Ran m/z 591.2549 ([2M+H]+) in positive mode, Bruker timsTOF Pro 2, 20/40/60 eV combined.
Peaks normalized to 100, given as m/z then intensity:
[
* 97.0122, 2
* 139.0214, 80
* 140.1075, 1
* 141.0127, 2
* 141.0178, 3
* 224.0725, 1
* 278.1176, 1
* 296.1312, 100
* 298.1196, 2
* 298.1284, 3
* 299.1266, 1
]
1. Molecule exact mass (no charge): 295.1242
2. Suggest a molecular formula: C15H21NO3S
3. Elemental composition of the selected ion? C30H43N2O6S2+
4. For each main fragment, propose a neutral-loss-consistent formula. 296.1312 C15H22NO3S+; 139.0214 C7H7OS+
5. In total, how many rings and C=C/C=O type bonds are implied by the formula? 6
6. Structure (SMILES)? CCc1ccsc1C(=O)N1CCCC(CCC(=O)O)C1
7. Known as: 3-[1-(3-ethylthiophene-2-carbonyl)piperidin-3-yl]propanoic acid
